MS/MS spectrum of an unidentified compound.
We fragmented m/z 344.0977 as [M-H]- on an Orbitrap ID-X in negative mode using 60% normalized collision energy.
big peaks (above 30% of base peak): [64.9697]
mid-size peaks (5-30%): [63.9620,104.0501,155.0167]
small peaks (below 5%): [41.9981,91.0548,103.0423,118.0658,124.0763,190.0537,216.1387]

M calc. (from [M-H]-): 344.0977 + 1.0073 = 345.1050 Da
Mass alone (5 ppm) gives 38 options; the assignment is C15H20FNO5S, error +1.0 ppm, RDBE 6.
Product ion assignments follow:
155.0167 C7H7O2S-, loss of C8H12FNO3
64.9697 HO2S-, loss of C15H18FNO3
63.9620 O2S-, loss of C15H19FNO3
The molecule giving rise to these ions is Cc1cc(C(=O)O)c(F)c(S(=O)(=O)NCC2CCOCC2C)c1 (C15H20FNO5S).
